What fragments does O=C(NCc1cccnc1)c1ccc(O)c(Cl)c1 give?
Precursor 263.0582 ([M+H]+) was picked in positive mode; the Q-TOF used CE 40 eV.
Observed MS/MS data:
80.050   3, 92.050   16, 99.000   16, 107.061   3, 109.077   7, 126.995   17, 154.991   100, 210.080   3, 245.048   2
CCS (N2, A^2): 165.8
